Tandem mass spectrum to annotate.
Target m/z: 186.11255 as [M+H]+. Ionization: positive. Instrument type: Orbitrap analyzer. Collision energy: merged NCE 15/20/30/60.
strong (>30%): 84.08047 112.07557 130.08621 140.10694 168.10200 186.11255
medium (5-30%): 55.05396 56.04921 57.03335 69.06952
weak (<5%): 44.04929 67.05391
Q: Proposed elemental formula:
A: C9H15NO3
Q: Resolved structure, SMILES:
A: CCC(=O)N1CCCC(C(=O)O)C1
